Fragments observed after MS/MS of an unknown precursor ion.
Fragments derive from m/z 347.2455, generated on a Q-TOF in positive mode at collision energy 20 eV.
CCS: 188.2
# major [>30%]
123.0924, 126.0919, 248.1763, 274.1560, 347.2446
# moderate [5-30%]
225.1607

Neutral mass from [M+H]+: 347.2455 - 1.0073 = 346.2382 Da.
Within 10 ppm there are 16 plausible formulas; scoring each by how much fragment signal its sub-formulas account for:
C17H35N2O3P -0.9 ppm, 100%
C18H35ClN2O2 -1.4 ppm, 84%
C19H30N4O2 +3.9 ppm, 100%
C14H31ClN8 +6.4 ppm, 100%
C12H27FN10O +8.3 ppm, 100%
C14H31ClN8 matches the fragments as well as C19H30N4O2; still, the formula is C19H30N4O2 (+3.9 ppm, RDBE 7).
Consistent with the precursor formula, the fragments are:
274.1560 C15H20N3O2+, loss of C4H11N
248.1763 C14H22N3O+, loss of C5H9NO
225.1607 C12H21N2O2+, loss of C7H10N2
126.0919 C7H12NO+, loss of C12H19N3O
123.0924 C7H11N2+, loss of C12H20N2O2
The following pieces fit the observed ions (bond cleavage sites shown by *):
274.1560 *C(=O)N1CCCC(CC(=O)N(C)c2ccc(C)cn2)C1
248.1763 *N1CCCC(CC(=O)N(C)c2ccc(C)cn2)C1
225.1607 *C(=O)CC1CCCN(C(=O)NCC(C)C)C1
123.0924 *N(C)c1ccc(C)cn1
Best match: Cc1ccc(N(C)C(=O)CC2CCCN(C(=O)NCC(C)C)C2)nc1 [C19H30N4O2]
Can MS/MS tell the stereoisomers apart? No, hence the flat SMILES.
